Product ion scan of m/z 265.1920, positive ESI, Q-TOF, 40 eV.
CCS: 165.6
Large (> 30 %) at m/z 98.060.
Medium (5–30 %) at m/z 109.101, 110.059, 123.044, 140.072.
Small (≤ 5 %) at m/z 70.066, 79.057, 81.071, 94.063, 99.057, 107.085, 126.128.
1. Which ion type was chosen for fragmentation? [M+H-H2O]+
2. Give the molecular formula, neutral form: C15H26N2O3
3. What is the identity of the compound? N-[(1-hydroxy-2,2-dimethylcyclopentyl)methyl]-2-(6-oxopiperidin-2-yl)acetamide
4. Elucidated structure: CC1(C)CCCC1(O)CNC(=O)CC1CCCC(=O)N1
